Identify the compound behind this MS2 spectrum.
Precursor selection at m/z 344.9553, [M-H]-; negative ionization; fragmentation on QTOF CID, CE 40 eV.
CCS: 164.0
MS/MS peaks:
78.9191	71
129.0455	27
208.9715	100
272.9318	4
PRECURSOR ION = C11H10BrN2O4S-
FORMULA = C11H11BrN2O4S
SMILES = CN(CCC(=O)O)S(=O)(=O)c1ccc(C#N)c(Br)c1
